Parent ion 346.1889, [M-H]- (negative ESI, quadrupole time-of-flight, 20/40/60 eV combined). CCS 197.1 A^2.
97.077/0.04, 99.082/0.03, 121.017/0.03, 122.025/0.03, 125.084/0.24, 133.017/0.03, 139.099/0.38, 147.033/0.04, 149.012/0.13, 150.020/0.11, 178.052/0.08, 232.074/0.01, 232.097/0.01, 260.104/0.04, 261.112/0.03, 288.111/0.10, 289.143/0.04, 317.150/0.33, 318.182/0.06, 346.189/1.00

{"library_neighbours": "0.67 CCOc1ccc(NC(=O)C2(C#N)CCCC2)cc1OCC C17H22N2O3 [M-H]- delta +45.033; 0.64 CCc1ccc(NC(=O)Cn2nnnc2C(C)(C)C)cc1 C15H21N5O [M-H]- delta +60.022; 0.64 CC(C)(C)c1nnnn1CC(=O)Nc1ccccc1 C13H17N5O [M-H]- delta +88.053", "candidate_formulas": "C9H27ClFN9O2 (+0.4 ppm), C17H25N5O3 (+1.3 ppm), C15H27F2N5S (+1.9 ppm), C17H25F4N3 (-6.6 ppm); 23 CHNOPSFCl formulas within 10 ppm", "formula": "C17H25N5O3", "groups": "amide; benzene ring", "smiles": "CCOc1ccc(NC(=O)Cn2nnnc2C(C)(C)C)cc1OCC", "name": "2-(5-tert-butyl-1H-1,2,3,4-tetrazol-1-yl)-N-(3,4-diethoxyphenyl)acetamide"}
